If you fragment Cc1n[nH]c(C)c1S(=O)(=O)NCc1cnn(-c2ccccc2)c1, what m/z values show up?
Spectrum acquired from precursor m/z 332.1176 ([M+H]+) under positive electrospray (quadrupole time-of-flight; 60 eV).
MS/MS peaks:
intense (over 30%) | 128.050	77.039	145.077	130.066	172.087	155.061	157.076	104.050	117.058	118.066	103.055
moderate (5 to 30%) | 142.054	159.023	140.050	91.054	69.045	97.077	95.061	118.053	119.060
CCS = 181.6
